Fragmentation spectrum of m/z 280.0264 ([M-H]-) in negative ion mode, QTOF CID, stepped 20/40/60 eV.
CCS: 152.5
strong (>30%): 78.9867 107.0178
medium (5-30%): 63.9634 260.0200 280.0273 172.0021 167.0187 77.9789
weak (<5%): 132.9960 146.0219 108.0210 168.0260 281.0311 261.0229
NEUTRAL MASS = 281.0333
FORMULA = C10H10F3NO3S
FRAGMENTS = 107.0178 C3H7O2S-; 78.9867 CH3O2S-; 63.9634 O2S-
RDBE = 5
SMILES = CCS(=O)(=O)CC(=O)Nc1ccc(F)c(F)c1F
